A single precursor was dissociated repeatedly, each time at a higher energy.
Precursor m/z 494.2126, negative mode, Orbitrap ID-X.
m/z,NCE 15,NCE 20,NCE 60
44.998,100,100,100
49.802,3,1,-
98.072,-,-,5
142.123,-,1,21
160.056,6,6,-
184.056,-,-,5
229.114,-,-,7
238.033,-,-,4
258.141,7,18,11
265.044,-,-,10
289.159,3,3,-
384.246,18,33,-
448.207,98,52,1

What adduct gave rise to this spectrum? [M+HCOO]-
Annotate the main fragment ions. 448.207 C23H31FN3O3S-; 384.246 C23H31FN3O-; 258.141 C15H17FN3-
Which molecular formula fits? C23H32FN3O3S
Structure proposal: CCCC(CCC)C(=O)N1CCCN(C2=NS(=O)(=O)C(c3ccc(F)cc3)=C2C)CC1
Compound: 1-{4-[5-(4-FLUOROPHENYL)-4-METHYL-1,1-DIOXIDO-3-ISOTHIAZOLYL]-1,4-DIAZEPAN-1-YL}-2-PROPYL-1-PENTANONE
